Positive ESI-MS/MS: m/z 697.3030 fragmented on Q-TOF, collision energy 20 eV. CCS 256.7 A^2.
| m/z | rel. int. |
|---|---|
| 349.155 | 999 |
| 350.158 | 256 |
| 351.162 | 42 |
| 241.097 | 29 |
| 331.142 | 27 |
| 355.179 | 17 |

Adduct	[2M+H]+
Fragments	349.155 C21H21N2O3+
Formula	C21H20N2O3
Rdbe	13
Groups	amide, benzene ring, pyridine
Smiles	O=C(NCc1cccc(COCc2ccccc2)c1)c1cc[nH]c(=O)c1
Name	N-({3-[(benzyloxy)methyl]phenyl}methyl)-2-oxo-1,2-dihydropyridine-4-carboxamide
